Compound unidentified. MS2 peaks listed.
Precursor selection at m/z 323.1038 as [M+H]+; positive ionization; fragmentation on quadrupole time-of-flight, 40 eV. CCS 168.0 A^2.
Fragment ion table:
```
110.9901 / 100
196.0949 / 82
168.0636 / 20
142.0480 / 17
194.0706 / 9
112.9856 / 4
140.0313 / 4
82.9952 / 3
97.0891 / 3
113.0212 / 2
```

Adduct [M+H]+ -> M = 323.1038 - 1.0073 = 322.0965 Da
Formula: C13H17F3N2O2S, +0.7 ppm, RDBE 5 (one of 71 candidates at 10 ppm).
Explaining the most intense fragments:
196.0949 C8H13F3NO+, loss of C5H5NOS
168.0636 C6H9F3NO+, loss of C7H9NOS
142.0480 C4H7F3NO+, loss of C9H11NOS
140.0313 C4H5F3NO+, loss of C9H13NOS
110.9901 C5H3OS+, loss of C8H15F3N2O
97.0891 C6H11N+, loss of C7H7F3NO2S
82.9952 C4H3S+, loss of C9H15F3N2O2
Structural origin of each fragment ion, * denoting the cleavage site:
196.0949 *C1CCN(CC(O)C(F)(F)F)CC1
110.9901 *C(=O)c1ccsc1
97.0891 *CN1CCC(*)CC1
82.9952 *c1ccsc1
This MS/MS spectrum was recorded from C1CC(NC(=O)c2ccsc2)CCN1CC(O)C(F)(F)F, which has the formula C13H17F3N2O2S.
Similar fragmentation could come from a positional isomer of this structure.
